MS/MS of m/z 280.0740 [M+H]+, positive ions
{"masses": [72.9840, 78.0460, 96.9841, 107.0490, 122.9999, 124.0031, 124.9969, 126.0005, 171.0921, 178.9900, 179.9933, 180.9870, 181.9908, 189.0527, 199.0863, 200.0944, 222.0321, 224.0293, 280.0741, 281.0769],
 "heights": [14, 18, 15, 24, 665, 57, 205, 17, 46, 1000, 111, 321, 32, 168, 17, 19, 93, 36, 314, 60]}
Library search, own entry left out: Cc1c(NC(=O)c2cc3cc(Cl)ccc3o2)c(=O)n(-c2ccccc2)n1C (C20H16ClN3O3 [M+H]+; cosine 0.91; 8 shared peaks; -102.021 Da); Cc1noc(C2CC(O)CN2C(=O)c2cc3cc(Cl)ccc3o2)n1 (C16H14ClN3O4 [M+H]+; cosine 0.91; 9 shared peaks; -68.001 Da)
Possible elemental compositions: C9H17ClF3NOS (-1.5 ppm), C14H14ClNO3 (+1.8 ppm), C7H10F5N3O3 (+8.9 ppm), C10H18NO4PS (-9.6 ppm); 38 CHNOPSFCl formulas within 10 ppm
Determine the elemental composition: C14H14ClNO3
Parent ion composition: C14H15ClNO3+
Product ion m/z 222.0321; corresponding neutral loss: C3H6O
How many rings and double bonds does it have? 8
Best-matching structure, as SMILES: CC1COCCN1C(=O)c1cc2cc(Cl)ccc2o1
Instrument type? Bruker timsTOF Pro 2
CE: stepped 20/40/60 eV
CCS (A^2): 162.1
